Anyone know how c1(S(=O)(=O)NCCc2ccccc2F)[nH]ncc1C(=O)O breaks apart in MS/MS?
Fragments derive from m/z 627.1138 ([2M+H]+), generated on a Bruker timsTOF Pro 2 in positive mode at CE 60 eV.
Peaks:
strong (>30%): 123.0610 [C8H8F+]
medium (5-30%): 123.0654 103.0547 [C8H7+]
CCS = 221.9
